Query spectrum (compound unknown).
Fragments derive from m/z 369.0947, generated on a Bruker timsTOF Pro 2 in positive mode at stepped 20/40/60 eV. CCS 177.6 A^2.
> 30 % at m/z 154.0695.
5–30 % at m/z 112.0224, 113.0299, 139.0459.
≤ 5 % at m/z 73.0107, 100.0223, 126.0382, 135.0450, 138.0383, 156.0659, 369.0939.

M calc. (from [M+H]+): 369.0947 - 1.0073 = 368.0874 Da
Formula: C16H20N2O4S2, +2.6 ppm, RDBE 8 (one of 150 candidates at 10 ppm).
Main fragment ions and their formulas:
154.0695 C8H12NS+, loss of C8H9NO4S
139.0459 C7H9NS+, loss of C9H12NO4S
Fragment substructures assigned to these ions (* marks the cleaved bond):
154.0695 *C(C)(CC)c1nc(C)cs1
What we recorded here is 3-({[2-(4-methyl-1,3-thiazol-2-yl)butan-2-yl]sulfamoyl}methyl)benzoic acid, with formula C16H20N2O4S2 and SMILES CCC(C)(NS(=O)(=O)Cc1cccc(C(=O)O)c1)c1nc(C)cs1.
